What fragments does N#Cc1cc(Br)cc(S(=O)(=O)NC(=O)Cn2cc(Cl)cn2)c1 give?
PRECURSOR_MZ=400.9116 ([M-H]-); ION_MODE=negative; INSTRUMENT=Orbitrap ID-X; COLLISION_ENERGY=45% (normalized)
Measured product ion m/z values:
picco 41.999: 8, picco 63.963: 3, picco 78.919: 57, picco 100.992: 4, picco 115.031: 5, picco 158.013: 4, picco 179.946: 9, picco 194.957: 37, picco 195.941: 100, picco 205.980: 4, picco 243.908: 5, picco 258.919: 38, picco 400.912: 3
